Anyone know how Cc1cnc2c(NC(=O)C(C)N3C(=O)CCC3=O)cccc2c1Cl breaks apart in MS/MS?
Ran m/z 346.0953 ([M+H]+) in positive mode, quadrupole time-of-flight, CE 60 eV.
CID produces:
strong (>30%): 98.061 [C5H8NO+] 126.056 [C6H8NO2+] 158.085 203.038 [C11H8ClN2+] 229.054 [C13H10ClN2+]
medium (5-30%): 70.067 [C4H8N+] 140.050 [C10H6N+] 176.027 [C10H7ClN+] 177.035 193.054 [C10H10ClN2+] 204.046
weak (<5%): 83.049 [C5H7O+] 109.029 [C6H5O2+] 131.074 141.058 [C10H7N+] 168.068 [C11H8N2+] 178.032 192.046 [C13H6NO+] 194.085 [C13H10N2+] 219.069 [C12H12ClN2+]
Collision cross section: 177.4
